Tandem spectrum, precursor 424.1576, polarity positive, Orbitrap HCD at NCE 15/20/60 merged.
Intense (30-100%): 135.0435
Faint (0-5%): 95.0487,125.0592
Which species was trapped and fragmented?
[M+H]+
Monoisotopic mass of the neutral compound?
423.1504
Which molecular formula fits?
C24H25NO4S
MS2 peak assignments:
135.0435 C8H7O2+; 125.0592 C7H9O2+; 95.0487 C6H7O+
Double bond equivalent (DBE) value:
13
Enter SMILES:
COc1ccc(C(=O)CC(Sc2ccccc2N)c2ccc(OC)c(OC)c2)cc1
